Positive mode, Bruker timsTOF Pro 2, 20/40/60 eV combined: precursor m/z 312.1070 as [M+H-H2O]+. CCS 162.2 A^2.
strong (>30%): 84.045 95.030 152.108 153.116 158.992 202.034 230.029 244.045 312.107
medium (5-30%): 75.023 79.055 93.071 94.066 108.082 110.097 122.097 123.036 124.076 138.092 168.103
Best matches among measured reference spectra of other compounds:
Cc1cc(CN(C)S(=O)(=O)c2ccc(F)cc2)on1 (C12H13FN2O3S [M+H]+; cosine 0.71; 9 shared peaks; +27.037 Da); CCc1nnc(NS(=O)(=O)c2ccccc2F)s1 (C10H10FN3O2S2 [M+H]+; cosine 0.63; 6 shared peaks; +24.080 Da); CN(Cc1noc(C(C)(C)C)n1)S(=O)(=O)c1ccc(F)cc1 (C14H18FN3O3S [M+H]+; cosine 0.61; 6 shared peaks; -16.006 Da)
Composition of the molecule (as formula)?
C15H20FNO4S
Substructure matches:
alcohol; sulfonamide; benzene ring; morpholine; aryl fluoride
Proposed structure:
O=S(=O)(c1ccccc1F)N1CCOCC1C1CCCC1O
Title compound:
2-[4-(2-fluorobenzenesulfonyl)morpholin-3-yl]cyclopentan-1-ol
